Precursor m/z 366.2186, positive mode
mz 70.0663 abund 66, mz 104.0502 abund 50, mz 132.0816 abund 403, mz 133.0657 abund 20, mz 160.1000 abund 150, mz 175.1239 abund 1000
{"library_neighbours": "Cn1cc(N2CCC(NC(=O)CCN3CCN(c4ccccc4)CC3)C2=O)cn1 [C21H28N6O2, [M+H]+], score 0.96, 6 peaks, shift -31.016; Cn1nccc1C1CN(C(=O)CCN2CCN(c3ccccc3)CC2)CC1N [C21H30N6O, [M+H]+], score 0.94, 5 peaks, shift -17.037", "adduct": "[M+H]+", "candidate_formulas": "C14H29ClFN7O (+1.9 ppm), C22H27N3O2 (+2.7 ppm), C17H33FNO4P (-4.9 ppm), C17H27F4N3O (+6.3 ppm); 33 CHNOPSFCl formulas within 10 ppm", "formula": "C22H27N3O2", "precursor_ion": "C22H28N3O2+", "fragments": "175.1239 C11H15N2+, 160.1000 C10H12N2+, 132.0816 C9H10N+, 104.0502 C7H6N+, 70.0663 C4H8N+", "groups": "amide, alcohol, tertiary amine, aniline nitrogen, benzene ring, piperazine", "name": "N-(2-hydroxy-2,3-dihydro-1H-inden-1-yl)-3-(4-phenylpiperazin-1-yl)propanamide", "smiles": "C1c2ccccc2C(NC(=O)CCN2CCN(c3ccccc3)CC2)C1O", "instrument": "Bruker timsTOF Pro 2", "collision_energy": "40 eV", "ccs": "199.6"}
